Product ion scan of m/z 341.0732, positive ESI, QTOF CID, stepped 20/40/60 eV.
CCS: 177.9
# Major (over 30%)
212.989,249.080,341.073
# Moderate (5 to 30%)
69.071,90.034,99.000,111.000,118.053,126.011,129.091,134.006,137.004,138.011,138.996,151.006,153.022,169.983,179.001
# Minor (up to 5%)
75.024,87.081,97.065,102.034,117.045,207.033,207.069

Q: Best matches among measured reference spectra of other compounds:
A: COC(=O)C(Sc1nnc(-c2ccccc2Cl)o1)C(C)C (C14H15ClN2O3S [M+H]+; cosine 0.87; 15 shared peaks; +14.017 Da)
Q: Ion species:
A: [M+H]+
Q: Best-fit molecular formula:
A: C15H17ClN2O3S
Q: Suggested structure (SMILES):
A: c1(-c2nnc(SC(CCCC)C(=O)OC)o2)ccccc1Cl
Q: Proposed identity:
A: methyl 2-{[5-(2-chlorophenyl)-1,3,4-oxadiazol-2-yl]sulfanyl}hexanoate
